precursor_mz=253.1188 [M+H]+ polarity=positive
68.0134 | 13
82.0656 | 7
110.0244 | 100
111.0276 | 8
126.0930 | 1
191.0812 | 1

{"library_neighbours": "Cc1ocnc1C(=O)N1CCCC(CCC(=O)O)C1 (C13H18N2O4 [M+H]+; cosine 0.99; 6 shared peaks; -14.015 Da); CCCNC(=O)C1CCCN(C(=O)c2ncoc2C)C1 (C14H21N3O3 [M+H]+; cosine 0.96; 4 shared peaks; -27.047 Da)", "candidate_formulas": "C12H16N2O4 (+2.0 ppm), C10H21O5P (-4.5 ppm), C10H21FN2S2 (-5.9 ppm), C12H19ClF2O (+9.0 ppm), C11H19F2O2P (+9.7 ppm); 15 CHNOPSFCl formulas within 10 ppm", "formula": "C12H16N2O4", "fragments": "110.0244 C5H4NO2+; 82.0656 C5H8N+; 68.0134 C3H2NO+", "name": "2-[1-(5-methyl-1,3-oxazole-4-carbonyl)piperidin-4-yl]acetic acid", "smiles": "C(=O)(O)CC1CCN(C(=O)c2ncoc2C)CC1", "instrument": "Bruker timsTOF Pro 2", "collision_energy": "40 eV", "ccs": "154.3"}
